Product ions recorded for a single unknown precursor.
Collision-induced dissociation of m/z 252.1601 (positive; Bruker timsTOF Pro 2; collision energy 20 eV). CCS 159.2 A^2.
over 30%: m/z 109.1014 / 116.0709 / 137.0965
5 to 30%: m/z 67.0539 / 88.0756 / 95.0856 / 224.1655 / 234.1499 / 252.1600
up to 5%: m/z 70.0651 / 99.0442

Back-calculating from [M+H]+, 252.1601 - 1.0073 yields a neutral mass of 251.1528 Da.
Considering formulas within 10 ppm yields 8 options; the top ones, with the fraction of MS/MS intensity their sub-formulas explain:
C14H21NO3 +2.7 ppm, 97%
C8H22N5O2P +6.8 ppm, 92%
C7H18FN7O2 +8.8 ppm, 55%
Looks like C14H21NO3 is the answer: fragments fit, +2.7 ppm, RDBE 5.
Sub-formulas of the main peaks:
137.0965 C9H13O+, loss of C5H9NO2
116.0709 C5H10NO2+, loss of C9H12O
109.1014 C8H13+, loss of C6H9NO3
88.0756 C4H10NO+, loss of C10H12O2
67.0539 C5H7+, loss of C9H15NO3
Product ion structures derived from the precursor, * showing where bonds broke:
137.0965 *C(=O)CC1CC2CCC1C2
116.0709 *NC1(C)CCOC1=O
109.1014 *CC1CC2CCC1C2
67.0539 *C1CCC(*)C1
Note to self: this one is N(C(=O)CC1CC2CCC1C2)C1(C)CCOC1=O, C14H21NO3.
